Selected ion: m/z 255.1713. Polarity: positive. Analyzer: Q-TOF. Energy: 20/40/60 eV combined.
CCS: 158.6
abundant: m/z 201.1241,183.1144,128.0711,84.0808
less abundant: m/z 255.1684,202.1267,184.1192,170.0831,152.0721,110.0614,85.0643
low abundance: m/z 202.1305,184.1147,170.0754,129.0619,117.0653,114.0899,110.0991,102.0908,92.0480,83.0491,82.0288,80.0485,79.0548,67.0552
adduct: [M+H]+
neutral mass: 254.1630
precursor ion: C13H23N2O3+
fragments: 201.1241 C9H17N2O3+, 183.1144 C9H15N2O2+, 170.0831 C8H12NO3+, 128.0711 C6H10NO2+, 84.0808 C5H10N+
formula: C13H22N2O3
smiles: CNC(=O)CC(=O)N1CCCC(OCC2CC2)C1
